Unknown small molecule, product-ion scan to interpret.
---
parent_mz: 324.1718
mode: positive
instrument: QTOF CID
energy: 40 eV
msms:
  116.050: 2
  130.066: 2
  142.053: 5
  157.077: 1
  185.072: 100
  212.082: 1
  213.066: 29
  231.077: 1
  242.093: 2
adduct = [M+H]+
formula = C19H21N3O2
name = 3-{6,6-dimethyl-3-azabicyclo[3.1.0]hexane-3-carbonyl}-6-methyl-1-phenyl-1,4-dihydropyridazin-4-one
smiles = Cc1cc(=O)c(C(=O)N2CC3C(C2)C3(C)C)nn1-c1ccccc1
